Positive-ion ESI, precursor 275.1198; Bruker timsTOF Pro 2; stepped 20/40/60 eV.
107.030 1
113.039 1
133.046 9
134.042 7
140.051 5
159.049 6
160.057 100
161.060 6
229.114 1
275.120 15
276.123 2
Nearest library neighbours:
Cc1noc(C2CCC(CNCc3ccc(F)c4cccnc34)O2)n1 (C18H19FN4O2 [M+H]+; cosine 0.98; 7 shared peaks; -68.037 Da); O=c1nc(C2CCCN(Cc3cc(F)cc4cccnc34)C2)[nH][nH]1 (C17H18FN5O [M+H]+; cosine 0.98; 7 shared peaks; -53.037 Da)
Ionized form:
[M+H]+
Which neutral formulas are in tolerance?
C10H18F4N2S (-0.6 ppm), C7H17ClF2N6O (+1.8 ppm), C15H15FN2O2 (+2.8 ppm), C18H14N2O (+7.0 ppm), C8H12F2N8O (+8.4 ppm); 24 CHNOPSFCl formulas within 10 ppm
MolecularFormula:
C15H15FN2O2
What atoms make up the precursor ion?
C15H16FN2O2+
Main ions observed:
160.057 C10H7FN+; 159.049 C10H6FN+
Proposed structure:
O=C(O)C1CCCN1Cc1ccc(F)c2cccnc12
